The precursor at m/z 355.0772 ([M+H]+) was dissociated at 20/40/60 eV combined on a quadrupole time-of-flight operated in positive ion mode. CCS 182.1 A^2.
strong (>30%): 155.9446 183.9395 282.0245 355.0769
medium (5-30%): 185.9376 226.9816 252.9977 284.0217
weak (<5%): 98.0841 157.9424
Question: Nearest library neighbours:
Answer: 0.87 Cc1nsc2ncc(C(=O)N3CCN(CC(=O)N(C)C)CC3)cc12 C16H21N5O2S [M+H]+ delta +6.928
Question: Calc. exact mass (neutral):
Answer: 354.0691
Question: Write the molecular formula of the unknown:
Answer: C14H19BrN4O2
Question: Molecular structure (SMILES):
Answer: CN(C)C(=O)CN1CCN(C(=O)c2cncc(Br)c2)CC1
